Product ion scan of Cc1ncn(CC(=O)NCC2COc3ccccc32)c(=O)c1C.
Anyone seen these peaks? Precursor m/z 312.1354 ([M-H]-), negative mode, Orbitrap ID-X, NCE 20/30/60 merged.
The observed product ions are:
strong (>30%): 312.1350 [C17H18N3O3-] 137.0713 [C7H9N2O-] 82.0166
medium (5-30%): 180.0769 [C8H10N3O2-] 123.0557 [C6H7N2O-] 83.0245 41.9980 [CNO-]
weak (<5%): 148.0759 [C9H10NO-] 107.0612 [C6H7N2-]
